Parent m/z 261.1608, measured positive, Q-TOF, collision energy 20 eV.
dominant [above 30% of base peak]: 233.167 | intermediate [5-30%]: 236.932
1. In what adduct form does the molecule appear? [M+H-NH3]+
2. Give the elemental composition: C15H23N3O2
3. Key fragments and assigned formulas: 233.167 C14H21N2O+
4. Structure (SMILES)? CC(C)c1ccc(C(=O)NC(C(N)=O)C(C)(C)C)cn1
